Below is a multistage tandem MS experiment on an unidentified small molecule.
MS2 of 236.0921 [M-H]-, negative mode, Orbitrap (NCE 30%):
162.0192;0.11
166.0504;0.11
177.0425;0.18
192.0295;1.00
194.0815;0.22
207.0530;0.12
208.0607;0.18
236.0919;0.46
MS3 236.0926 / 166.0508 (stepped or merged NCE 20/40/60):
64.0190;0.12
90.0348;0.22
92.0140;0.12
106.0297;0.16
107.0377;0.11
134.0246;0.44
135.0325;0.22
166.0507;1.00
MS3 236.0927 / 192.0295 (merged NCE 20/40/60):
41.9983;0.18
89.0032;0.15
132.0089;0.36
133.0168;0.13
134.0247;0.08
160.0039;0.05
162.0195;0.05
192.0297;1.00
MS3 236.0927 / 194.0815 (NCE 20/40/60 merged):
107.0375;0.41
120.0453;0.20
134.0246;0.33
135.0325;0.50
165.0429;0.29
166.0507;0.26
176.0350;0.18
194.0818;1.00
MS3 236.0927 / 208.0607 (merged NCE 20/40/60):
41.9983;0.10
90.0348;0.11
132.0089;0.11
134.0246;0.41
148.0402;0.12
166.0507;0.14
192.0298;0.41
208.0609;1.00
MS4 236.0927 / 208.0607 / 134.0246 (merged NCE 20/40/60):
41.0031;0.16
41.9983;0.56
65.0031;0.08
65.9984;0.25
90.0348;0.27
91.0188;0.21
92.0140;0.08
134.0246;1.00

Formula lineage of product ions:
C12H14NO4-, minus C4H6O gives C8H8NO3-
C12H14NO4-, minus C3H8 gives C9H6NO4-
C12H14NO4-, minus C2H2O gives C10H12NO3-
C12H14NO4-, minus C2H4 gives C10H10NO4-, minus C3H6O2 gives C7H4NO2-
Question: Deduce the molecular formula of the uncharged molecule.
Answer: C12H15NO4
Question: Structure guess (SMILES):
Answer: CCOc1cc(NC(C)=O)ccc1C(=O)OC
Question: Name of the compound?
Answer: Ethopabate
